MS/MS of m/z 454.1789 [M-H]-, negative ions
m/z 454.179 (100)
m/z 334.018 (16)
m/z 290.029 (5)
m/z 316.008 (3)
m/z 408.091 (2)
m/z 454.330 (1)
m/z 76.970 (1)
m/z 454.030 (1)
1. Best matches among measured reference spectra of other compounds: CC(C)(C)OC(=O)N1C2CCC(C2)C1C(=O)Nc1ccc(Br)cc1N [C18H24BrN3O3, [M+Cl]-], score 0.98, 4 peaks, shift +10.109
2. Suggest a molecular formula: C24H29N3O4S
3. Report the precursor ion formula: C24H28N3O4S-
4. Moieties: amide; methoxy; aniline nitrogen; sulfonamide; benzene ring
5. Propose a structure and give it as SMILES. c1(OC)ccc(C2CC(c3cccc(NS(C)(=O)=O)c3)=NN2C(=O)C2CCCCC2)cc1
6. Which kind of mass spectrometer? Orbitrap ID-X
7. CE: NCE 20
